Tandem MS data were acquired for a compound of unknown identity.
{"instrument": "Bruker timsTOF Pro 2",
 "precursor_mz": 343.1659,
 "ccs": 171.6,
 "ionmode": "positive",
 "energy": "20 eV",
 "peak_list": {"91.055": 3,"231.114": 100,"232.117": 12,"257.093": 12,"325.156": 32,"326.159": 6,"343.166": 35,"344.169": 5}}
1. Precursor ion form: [M+H]+
2. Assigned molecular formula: C19H22N2O4
3. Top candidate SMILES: O=C1C2CN(C(=O)C3(CO)CCC3)CC2C(=O)N1Cc1ccccc1
